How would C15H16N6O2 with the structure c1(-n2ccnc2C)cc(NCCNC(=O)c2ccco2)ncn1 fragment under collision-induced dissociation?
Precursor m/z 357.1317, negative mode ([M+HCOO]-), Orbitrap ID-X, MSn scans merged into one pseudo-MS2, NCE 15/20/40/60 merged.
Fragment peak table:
#;Mass;relative abundance
1;41.998;50
2;44.998;4
3;65.014;13
4;67.019;5
5;68.025;5
6;81.046;7
7;92.025;5
8;106.041;6
9;110.025;4
10;174.078;100
11;243.100;34
12;311.126;100
